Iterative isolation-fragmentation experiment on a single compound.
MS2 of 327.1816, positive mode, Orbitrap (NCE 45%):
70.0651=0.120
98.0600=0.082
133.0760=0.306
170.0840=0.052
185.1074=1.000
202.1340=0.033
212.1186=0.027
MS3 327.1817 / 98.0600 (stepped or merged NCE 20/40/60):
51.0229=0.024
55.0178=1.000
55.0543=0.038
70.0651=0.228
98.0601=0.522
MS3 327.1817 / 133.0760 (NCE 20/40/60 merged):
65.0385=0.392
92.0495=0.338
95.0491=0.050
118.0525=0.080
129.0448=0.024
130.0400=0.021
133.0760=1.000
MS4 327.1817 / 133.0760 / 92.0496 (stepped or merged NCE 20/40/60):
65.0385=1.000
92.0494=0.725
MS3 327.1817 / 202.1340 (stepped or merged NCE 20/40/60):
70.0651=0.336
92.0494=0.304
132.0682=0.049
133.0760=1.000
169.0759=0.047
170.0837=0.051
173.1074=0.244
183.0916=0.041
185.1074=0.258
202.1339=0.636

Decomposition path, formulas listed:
C18H23N4O2+, minus C13H15N3O gives C5H8NO+
C18H23N4O2+, minus C10H14N2O2 gives C8H9N2+, minus C2H3N gives C6H6N+
C18H23N4O2+, minus C6H7NO2 gives C12H16N3+
Q: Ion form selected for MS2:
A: [M+H]+
Q: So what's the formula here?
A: C18H22N4O2
Q: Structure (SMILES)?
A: Cn1c(C2CCCN2C(=O)C2CCCC(=O)N2)nc2ccccc21
Q: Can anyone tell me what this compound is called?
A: (6R)-6-[2-(1-methyl-1H-1,3-benzodiazol-2-yl)pyrrolidine-1-carbonyl]piperidin-2-one
